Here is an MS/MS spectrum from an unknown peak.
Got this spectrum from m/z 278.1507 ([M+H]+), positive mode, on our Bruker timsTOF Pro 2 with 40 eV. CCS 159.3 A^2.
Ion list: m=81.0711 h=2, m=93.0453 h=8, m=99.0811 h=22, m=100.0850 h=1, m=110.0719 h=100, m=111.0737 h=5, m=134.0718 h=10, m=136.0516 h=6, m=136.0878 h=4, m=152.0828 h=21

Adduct [M+H]+ -> M = 278.1507 - 1.0073 = 277.1434 Da
Against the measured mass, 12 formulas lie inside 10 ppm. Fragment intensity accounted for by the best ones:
C11H20FN3O4 -1.3 ppm, 91%
C14H19N3O3 +2.8 ppm, 97%
C12H24NO4P -3.1 ppm, 97%
C13H24ClNO3 -3.8 ppm, 97%
Result: C14H19N3O3 (+2.8 ppm, RDBE 7). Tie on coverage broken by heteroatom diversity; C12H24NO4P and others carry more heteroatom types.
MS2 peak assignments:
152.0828 C7H10N3O+, loss of C7H10O2
136.0878 C7H10N3+, loss of C7H10O3
136.0516 C6H6N3O+, loss of C8H14O2
134.0718 C7H8N3+, loss of C7H12O3
110.0719 C5H8N3+, loss of C9H12O3
99.0811 C6H11O+, loss of C8H9N3O2
93.0453 C5H5N2+, loss of C9H15NO3
Substructure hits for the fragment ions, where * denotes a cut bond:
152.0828 *Nc1ncccc1NC(C)=O
110.0719 *Nc1cccnc1N*
99.0811 *C1CCCOC1C
The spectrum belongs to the C14H19N3O3 compound CC(=O)Nc1cccnc1NC(=O)C1CCCOC1C.
